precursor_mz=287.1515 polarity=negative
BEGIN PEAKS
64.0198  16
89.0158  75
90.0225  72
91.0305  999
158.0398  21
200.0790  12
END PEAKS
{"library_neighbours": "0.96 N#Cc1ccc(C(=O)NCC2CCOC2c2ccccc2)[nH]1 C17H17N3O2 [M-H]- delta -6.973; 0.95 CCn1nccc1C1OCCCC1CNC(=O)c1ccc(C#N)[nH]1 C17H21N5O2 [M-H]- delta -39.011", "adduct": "[M-H]-", "formula": "C15H20N4O2", "precursor_ion": "C15H19N4O2-", "fragments": "91.0305 C5H3N2-, 90.0225 C5H2N2-, 89.0158 C5HN2-", "smiles": "N#Cc1ccc(C(=O)NC2CCCC2N2CCC(O)C2)[nH]1", "name": "5-cyano-N-[(1R,2S)-2-(3-hydroxypyrrolidin-1-yl)cyclopentyl]-1H-pyrrole-2-carboxamide", "instrument": "Bruker timsTOF Pro 2", "collision_energy": "60 eV", "ccs": "173.1"}
